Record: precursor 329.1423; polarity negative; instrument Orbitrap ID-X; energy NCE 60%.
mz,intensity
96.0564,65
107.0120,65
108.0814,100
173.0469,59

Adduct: [M-H]-
Candidate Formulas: C19H23ClN2O (-1.0 ppm), C10H27N4O4PS (+1.6 ppm), C14H20F2N4O3 (-2.3 ppm); 22 CHNOPSFCl formulas within 5 ppm
Formula: C14H20F2N4O3
Fragments: 108.0814 C7H10N-, 96.0564 C4H6N3-
Groups: urea, morpholine, pyrazole
Smiles: O1CCCC1C1CN(C(=O)Nc2cnn(C)c2C(F)F)CCO1
